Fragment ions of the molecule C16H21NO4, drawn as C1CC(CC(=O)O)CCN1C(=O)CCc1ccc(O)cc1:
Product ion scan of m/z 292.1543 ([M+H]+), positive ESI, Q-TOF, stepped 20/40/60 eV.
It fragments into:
77.039/12% <C6H5+> | 79.055/2% <C6H7+> | 82.066/18% <C5H8N+> | 83.049/2% <C5H7O+> | 107.050/84% <C7H7O+> | 121.066/2% <C8H9O+> | 126.092/21% <C7H12NO+> | 144.103/57% <C7H14NO2+> | 292.155/100% <C16H22NO4+>
